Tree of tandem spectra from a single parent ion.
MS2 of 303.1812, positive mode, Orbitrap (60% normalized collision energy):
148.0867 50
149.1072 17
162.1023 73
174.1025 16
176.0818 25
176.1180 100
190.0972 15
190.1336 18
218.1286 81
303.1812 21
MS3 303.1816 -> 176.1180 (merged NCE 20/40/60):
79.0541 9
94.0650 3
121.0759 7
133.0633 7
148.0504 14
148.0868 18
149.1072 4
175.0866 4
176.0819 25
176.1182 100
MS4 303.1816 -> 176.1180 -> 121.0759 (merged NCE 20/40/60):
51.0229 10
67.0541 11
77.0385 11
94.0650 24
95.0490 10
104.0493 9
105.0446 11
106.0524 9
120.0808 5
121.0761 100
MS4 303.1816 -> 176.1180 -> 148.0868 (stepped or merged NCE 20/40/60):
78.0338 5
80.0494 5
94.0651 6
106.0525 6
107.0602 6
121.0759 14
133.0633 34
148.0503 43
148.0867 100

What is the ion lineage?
C16H23N4O2+ -(C6H9NO2)-> C10H14N3+ -(C3H5N)-> C7H9N2+
C16H23N4O2+ -(C6H9NO2)-> C10H14N3+ -(C2H4)-> C8H10N3+
Q: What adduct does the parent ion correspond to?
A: [M+H]+
Q: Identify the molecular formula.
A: C16H22N4O2
Q: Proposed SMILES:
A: O=C(NC1CC1)C1CN(c2ncnc3c2CCCC3)CCO1
